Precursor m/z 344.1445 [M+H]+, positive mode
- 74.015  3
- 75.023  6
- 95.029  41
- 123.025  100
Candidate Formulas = C15H22FN3O3S (+1.8 ppm), C13H19F2N7S (-5.4 ppm), C7H18F5N7O3 (-5.6 ppm), C15H22F5NS (-6.1 ppm), C11H24ClFN5O2P (+9.3 ppm); 59 CHNOPSFCl formulas within 10 ppm
Formula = C15H22FN3O3S
Fragments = 123.025 C7H4FO+, 95.029 C6H4F+, 75.023 C6H3+
Rdbe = 6
Name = ethyl({[1-(2-fluorobenzoyl)piperidin-4-yl]sulfamoyl})methylamine
Smiles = CCN(C)S(=O)(=O)NC1CCN(C(=O)c2ccccc2F)CC1
Instrument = Bruker timsTOF Pro 2
Collision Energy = 60 eV
Ccs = 175.5
